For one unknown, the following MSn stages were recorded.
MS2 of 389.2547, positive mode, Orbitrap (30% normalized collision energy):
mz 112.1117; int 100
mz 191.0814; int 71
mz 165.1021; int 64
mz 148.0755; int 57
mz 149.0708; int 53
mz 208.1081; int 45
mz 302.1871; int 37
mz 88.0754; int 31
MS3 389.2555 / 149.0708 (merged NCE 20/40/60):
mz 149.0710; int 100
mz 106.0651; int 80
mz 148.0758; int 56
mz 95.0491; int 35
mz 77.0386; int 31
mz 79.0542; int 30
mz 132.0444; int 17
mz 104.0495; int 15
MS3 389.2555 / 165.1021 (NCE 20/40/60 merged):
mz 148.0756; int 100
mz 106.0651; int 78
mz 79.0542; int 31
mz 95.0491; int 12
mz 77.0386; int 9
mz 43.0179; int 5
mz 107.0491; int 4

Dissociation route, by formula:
C21H33N4O3+, minus C13H24N2O2 gives C8H9N2O+
C21H33N4O3+, minus C12H20N2O2 gives C9H13N2O+
ADDUCT: [M+H]+
FORMULA: C21H32N4O3
SMILES: CC(=O)Nc1cccc(CNC(=O)NCC2(N3CCOCC3)CCCCC2)c1
